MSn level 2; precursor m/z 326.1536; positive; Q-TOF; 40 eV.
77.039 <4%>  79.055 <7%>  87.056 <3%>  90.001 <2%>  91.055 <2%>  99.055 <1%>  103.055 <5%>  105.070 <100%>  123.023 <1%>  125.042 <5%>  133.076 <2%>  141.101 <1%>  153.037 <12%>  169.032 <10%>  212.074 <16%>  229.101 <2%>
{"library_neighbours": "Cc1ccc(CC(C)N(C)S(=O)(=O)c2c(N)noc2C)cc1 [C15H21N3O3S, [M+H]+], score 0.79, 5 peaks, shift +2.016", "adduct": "[M+H]+", "formula": "C15H23N3O3S", "name": "3-(cyclopropylmethyl)-1-[2-(2,5-dimethylbenzenesulfonamido)ethyl]urea", "smiles": "C(NC(=O)NCCNS(=O)(=O)c1cc(C)ccc1C)C1CC1"}
